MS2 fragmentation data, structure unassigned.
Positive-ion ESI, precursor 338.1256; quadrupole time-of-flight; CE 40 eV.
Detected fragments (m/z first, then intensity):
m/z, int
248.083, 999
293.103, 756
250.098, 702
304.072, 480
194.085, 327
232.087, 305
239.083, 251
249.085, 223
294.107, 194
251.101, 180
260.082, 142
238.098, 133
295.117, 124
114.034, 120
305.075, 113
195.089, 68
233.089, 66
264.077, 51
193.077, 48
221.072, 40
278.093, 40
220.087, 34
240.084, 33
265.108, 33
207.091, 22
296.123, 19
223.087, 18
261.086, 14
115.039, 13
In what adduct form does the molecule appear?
[M+H]+
What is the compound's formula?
C17H15N5O3
Can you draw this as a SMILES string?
NC(=O)C(NC(=O)c1ccc(-n2cnc3ccccc32)cc1)C(N)=O
